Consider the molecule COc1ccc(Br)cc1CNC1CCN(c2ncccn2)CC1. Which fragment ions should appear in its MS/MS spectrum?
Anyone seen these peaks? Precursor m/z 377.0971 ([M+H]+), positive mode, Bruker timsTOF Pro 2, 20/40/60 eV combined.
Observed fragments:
89.040; 7 "C7H5+" / 90.047; 16 "C7H6+" / 92.063; 4 "C7H8+" / 108.057; 21 "C5H6N3+" / 120.057; 3 "C6H6N3+" / 122.072; 5 "C6H8N3+" / 134.072; 15 "C7H8N3+" / 162.103; 44 "C9H12N3+" / 168.965; 65 "C7H6Br+" / 170.981; 6 "C7H8Br+" / 198.976; 100 "C8H8BrO+" / 377.098; 44 "C17H22BrN4O+"
Ion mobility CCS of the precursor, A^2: 181.7
